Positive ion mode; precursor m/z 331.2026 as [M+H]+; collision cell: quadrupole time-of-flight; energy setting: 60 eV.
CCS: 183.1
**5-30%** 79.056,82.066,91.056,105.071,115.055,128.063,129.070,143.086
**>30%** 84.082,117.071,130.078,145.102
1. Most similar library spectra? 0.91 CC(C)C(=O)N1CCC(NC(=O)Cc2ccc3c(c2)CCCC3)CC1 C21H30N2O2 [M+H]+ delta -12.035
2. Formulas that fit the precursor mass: C9H27FN8O2S (-2.6 ppm), C19H26N2O3 (+3.0 ppm), C13H27N6O2P (+6.1 ppm); 25 CHNOPSFCl formulas within 10 ppm
3. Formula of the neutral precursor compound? C19H26N2O3
4. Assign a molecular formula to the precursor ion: C19H27N2O3+
5. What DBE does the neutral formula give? 8
6. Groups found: carboxylic acid; amide; secondary amine; benzene ring; pyrrolidine
7. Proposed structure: CC1(NCC(=O)O)CCN(C(=O)Cc2ccc3c(c2)CCCC3)C1
8. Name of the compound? 2-({3-methyl-1-[2-(5,6,7,8-tetrahydronaphthalen-2-yl)acetyl]pyrrolidin-3-yl}amino)acetic acid
